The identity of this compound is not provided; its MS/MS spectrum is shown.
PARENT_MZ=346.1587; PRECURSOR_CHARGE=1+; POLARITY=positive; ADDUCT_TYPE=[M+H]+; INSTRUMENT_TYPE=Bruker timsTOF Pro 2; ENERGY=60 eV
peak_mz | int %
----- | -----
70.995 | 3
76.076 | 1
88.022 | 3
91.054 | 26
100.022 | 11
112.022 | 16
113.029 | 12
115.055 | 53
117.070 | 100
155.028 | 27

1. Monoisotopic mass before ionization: 345.1511
2. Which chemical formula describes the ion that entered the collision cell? C18H24N3O2S+
3. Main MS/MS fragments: 155.028 C6H7N2OS+; 117.070 C9H9+; 115.055 C9H7+; 112.022 C5H6NS+; 91.054 C7H7+
4. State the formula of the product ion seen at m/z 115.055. C9H7+
5. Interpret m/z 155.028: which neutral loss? C12H17NO
6. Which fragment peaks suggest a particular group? 91.054 = benzyl/tropylium
7. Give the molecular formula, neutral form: C18H23N3O2S
8. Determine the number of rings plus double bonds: 9
9. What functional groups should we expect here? alcohol; urea; benzene ring; thiazole
10. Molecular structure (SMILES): c1ccc2c(c1)C(N(CCCO)C(=O)NCc1cnc(C)s1)CC2
